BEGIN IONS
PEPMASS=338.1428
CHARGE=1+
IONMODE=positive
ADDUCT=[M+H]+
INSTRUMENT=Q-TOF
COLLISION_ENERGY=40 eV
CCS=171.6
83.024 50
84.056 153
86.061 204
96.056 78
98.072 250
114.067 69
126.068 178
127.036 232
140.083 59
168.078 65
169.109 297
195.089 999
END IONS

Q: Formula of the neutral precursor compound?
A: C15H17F2N5O2
Q: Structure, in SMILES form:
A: Cn1cnnc1C1CN(C(=O)NCc2cc(F)ccc2F)CCO1
Q: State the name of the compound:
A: N-[(2,5-difluorophenyl)methyl]-2-(4-methyl-4H-1,2,4-triazol-3-yl)morpholine-4-carboxamide
